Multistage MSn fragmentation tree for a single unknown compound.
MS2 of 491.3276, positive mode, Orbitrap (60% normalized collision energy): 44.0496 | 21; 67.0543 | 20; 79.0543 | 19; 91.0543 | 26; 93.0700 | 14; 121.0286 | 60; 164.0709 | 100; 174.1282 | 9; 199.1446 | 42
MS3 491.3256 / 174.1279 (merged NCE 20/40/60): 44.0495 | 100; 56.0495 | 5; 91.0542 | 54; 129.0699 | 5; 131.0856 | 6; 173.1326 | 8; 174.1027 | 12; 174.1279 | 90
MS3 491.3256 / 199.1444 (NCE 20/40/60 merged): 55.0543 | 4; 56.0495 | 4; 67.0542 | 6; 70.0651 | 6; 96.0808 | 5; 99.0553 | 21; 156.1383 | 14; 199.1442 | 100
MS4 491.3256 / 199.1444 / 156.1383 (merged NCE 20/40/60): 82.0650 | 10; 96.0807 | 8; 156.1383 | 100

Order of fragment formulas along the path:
C31H43N2O3+, minus C19H27NO3 gives C12H16N+
1. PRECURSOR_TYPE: [M+H]+
2. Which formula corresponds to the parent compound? C31H42N2O3
3. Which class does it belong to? Benzoic acids and derivatives
4. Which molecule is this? Edasalonexent
5. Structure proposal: C(=CCC=CCCC(=O)NCCNC(=O)c1ccccc1O)CC=CCC=CCC=CCC=CCC
